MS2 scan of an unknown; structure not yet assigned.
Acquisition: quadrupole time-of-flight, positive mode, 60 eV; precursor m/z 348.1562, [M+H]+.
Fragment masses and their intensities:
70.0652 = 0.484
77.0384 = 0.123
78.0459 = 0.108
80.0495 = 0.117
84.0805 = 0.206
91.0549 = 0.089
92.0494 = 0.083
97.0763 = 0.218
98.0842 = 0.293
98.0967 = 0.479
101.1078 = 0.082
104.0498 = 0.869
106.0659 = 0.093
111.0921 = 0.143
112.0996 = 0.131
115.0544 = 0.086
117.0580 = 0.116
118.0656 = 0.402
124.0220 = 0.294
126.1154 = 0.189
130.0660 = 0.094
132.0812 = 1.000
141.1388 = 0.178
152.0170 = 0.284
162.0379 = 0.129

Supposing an [M+H]+ ion, M works out to 348.1562 - 1.0073 = 347.1489 Da.
Elemental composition C15H23F2N3O2S (+2.9 ppm, RDBE 5), picked from 60 formulas within 10 ppm.
Peak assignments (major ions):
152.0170 C7H6NOS+, loss of C8H18F2N2O
132.0812 C9H10N+, loss of C6H14F2N2O2S
124.0220 C6H6NS+, loss of C9H18F2N2O2
104.0498 C7H6N+, loss of C8H18F2N2O2S
98.0967 C6H12N+, loss of C9H12F2N2O2S
98.0842 C5H10N2+, loss of C10H14F2NO2S
70.0652 C4H8N+, loss of C11H16F2N2O2S
Pieces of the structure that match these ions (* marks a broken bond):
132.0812 *c1ccccc1NCC(*)C
104.0498 *CNc1ccccc1*
98.0842 *N1CCN(C)CC1
Assigned: 2-difluoromethanesulfonyl-N-[2-(4-methylpiperazin-1-yl)propyl]aniline / C15H23F2N3O2S / CC(CNc1ccccc1S(=O)(=O)C(F)F)N1CCN(C)CC1
